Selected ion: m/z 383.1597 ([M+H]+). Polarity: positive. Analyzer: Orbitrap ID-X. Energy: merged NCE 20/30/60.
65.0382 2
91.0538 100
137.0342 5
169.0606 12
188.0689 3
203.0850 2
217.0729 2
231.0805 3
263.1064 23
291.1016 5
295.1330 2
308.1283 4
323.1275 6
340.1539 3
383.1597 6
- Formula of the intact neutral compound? C21H22N2O5
- Assigned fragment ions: 263.1064 C18H15O2+, 169.0606 C7H9N2O3+, 91.0538 C7H7+
- SMILES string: N1C(=O)NC(c2ccc(OCc3ccccc3)c(OC)c2)C(C(=O)OC)=C1C
- What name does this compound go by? methyl 4-[4-(benzyloxy)-3-methoxyphenyl]-6-methyl-2-oxo-1,2,3,4-tetrahydropyrimidine-5-carboxylate
